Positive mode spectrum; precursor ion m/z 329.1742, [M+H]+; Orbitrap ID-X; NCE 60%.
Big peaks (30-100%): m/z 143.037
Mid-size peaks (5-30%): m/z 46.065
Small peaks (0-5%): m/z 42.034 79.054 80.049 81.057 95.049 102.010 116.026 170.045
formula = C15H25ClN4O2
smiles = Cc1nn(CC(=O)NC(CC(C)C)C(=O)N(C)C)c(C)c1Cl
